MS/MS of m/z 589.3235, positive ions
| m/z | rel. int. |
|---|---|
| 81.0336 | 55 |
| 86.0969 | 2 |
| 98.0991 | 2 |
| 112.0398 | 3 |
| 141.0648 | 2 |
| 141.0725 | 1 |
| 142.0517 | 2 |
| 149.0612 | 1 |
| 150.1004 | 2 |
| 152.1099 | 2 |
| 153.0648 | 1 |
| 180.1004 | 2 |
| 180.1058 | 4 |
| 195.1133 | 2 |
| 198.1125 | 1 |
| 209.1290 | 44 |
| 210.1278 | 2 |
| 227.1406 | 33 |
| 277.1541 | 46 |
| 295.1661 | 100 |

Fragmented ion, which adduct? [2M+H]+
MONOISOTOPIC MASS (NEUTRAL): 294.1580
Molecular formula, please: C15H22N2O4
Molecular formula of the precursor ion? C30H45N4O8+
Inferred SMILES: CC(O)(CC)CNC(=O)C1CC(=O)N(Cc2ccco2)C1
Which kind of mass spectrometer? Bruker timsTOF Pro 2
CE: stepped 20/40/60 eV
CCS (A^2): 237.8
